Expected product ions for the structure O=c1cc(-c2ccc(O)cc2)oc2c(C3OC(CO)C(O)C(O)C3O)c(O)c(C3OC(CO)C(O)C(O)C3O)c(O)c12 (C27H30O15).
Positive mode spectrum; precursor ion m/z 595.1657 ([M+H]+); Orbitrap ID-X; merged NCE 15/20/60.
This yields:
295.061; 1.00 <C17H11O5+>
121.028; 0.76
325.072; 0.69 <C18H13O6+>
457.114; 0.49 <C23H21O10+>
307.062; 0.41 <C18H11O5+>
321.077; 0.32 <C19H13O5+>
294.054; 0.31 <C17H10O5+>
337.072; 0.30 <C19H13O6+>
308.069; 0.20 <C18H12O5+>
351.087; 0.18 <C20H15O6+>
207.029; 0.16
283.060; 0.16 <C16H11O5+>
